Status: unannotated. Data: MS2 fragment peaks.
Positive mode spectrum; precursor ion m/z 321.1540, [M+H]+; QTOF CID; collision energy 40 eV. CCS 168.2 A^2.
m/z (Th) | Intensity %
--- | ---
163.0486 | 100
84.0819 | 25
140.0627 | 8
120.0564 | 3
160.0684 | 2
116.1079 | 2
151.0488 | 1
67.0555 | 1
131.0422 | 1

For [M+H]+ the neutral molecule weighs 321.1540 - 1.0073 = 320.1467.
35 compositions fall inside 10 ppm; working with C13H19F3N4O2 (+2.2 ppm; RDBE 5).
Fragment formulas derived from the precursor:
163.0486 C6H6F3N2+, loss of C7H14N2O2
84.0819 C5H10N+, loss of C8H10F3N3O2
Cleaved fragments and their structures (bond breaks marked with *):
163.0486 *Cc1cn(C)nc1C(F)(F)F
84.0819 *NCC1(*)CCC1
It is 3-[(1-methoxycyclobutyl)methyl]-1-{[1-methyl-3-(trifluoromethyl)-1H-pyrazol-4-yl]methyl}urea, C13H19F3N4O2; SMILES string COC1(CNC(=O)NCc2cn(C)nc2C(F)(F)F)CCC1.
